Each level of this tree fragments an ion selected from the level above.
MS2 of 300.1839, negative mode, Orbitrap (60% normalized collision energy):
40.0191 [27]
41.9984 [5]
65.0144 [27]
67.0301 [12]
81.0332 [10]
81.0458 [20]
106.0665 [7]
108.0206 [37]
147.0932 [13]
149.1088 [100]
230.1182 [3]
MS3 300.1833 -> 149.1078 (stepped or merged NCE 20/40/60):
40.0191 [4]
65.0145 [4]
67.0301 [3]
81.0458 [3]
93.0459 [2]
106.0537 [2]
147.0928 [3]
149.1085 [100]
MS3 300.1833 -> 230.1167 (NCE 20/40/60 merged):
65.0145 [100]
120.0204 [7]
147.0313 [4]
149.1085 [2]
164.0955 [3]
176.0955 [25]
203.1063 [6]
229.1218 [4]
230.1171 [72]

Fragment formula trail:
C16H22N5O- -(C7H9N3O)-> C9H13N2-
C16H22N5O- -(C4H8N)-> C12H14N4O-
By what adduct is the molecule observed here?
[M-H]-
From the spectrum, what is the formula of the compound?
C16H23N5O
Structure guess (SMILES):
CC(C)n1cc(NC(=O)c2cc(C3CCCCC3)[nH]n2)cn1
Proper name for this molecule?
3-cyclohexyl-N-[1-(propan-2-yl)-1H-pyrazol-4-yl]-1H-pyrazole-5-carboxamide
